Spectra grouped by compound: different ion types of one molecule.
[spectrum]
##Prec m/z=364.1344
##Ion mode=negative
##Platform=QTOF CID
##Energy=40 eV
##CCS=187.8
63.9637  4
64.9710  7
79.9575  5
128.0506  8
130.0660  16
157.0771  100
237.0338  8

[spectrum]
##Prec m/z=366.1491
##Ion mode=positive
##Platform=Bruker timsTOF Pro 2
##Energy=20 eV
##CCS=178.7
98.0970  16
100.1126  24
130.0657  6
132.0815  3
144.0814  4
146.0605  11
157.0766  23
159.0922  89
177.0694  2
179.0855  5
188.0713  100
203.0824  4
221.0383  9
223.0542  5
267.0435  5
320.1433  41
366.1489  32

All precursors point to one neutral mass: 365.1417 from 364.1344 as [M-H]-, 365.1418 from 366.1491 as [M+H]+.
- Formula: C17H23N3O4S
- Exercise: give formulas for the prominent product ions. from the [M-H]- precursor, 237.0338 C10H9N2O3S-; 157.0771 C10H9N2-; 130.0660 C9H8N-; 128.0506 C9H6N-; 64.9710 HO2S-
- 2D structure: CC1CCN(S(=O)(=O)NC(Cc2c[nH]c3ccccc23)C(=O)O)CC1
